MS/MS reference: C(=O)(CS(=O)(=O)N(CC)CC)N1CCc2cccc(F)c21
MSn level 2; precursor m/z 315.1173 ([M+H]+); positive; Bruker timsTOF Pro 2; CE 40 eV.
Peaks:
74.0973 4
130.0658 4
135.0484 4
136.0455 6
138.0719 20
150.0720 100
